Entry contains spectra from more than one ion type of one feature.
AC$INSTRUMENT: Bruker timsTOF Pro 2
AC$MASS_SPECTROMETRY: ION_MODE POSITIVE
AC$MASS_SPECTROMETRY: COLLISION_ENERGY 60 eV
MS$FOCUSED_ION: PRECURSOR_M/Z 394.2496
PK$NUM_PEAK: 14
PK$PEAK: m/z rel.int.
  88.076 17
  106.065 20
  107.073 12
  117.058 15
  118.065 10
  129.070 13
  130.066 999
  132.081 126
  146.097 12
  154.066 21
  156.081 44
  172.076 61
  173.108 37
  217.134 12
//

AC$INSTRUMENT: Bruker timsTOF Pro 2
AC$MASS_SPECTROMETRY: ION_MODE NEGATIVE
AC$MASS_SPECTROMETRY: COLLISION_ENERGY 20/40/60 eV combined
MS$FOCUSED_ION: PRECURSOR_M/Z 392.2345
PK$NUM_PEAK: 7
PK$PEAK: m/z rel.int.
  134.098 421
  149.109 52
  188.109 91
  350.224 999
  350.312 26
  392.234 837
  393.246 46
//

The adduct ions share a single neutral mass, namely 393.2423 from 394.2496 as [M+H]+, 393.2418 from 392.2345 as [M-H]-.
- what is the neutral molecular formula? C24H31N3O2
- Product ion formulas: from the [M-H]- precursor, 350.224 C22H28N3O-; 188.109 C12H14NO-; 149.109 C9H13N2-; 134.098 C9H12N-
- SMILES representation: C(CC(=O)NCCN(CC)c1cccc(C)c1)C1CN(C(C)=O)c2ccccc21
